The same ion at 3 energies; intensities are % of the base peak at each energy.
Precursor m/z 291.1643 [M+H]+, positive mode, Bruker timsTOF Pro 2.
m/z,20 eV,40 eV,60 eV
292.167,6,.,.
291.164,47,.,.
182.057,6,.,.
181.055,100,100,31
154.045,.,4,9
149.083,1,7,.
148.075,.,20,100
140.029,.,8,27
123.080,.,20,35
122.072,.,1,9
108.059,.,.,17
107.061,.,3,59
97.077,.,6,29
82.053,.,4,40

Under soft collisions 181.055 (C7H9N4S+) leads; under hard collisions 148.075 (C7H8N4+) leads.
{"fragments": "181.055 C7H9N4S+; 148.075 C7H8N4+", "formula": "C15H22N4S", "name": "3-[(4,4-dimethylcyclohexyl)sulfanyl]-5,7-dimethyl-[1,2,4]triazolo[4,3-c]pyrimidine", "smiles": "Cc1cc2nnc(SC3CCC(C)(C)CC3)n2c(C)n1"}
